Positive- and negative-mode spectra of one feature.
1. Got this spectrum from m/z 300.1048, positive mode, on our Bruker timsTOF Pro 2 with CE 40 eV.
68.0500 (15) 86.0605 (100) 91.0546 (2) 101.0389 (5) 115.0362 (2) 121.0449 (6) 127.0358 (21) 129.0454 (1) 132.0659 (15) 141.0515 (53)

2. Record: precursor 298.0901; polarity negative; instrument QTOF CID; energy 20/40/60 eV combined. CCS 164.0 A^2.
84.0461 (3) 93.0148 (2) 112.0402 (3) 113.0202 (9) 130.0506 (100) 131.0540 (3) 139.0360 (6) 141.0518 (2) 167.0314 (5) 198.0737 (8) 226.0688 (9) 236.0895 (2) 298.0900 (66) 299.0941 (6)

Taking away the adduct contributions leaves 299.0975 from 300.1048 as [M+H]+, 299.0974 from 298.0901 as [M-H]-.
Q: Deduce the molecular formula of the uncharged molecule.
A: C14H15F2NO4
Q: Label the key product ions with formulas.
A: from the [M+H]+ precursor, 141.0515 C8H7F2+; 132.0659 C5H10NO3+; 127.0358 C7H5F2+; 86.0605 C4H8NO+; 68.0500 C4H6N+
Q: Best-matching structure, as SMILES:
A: O=C(O)C1CC(O)CN1C(=O)CCc1ccc(F)c(F)c1
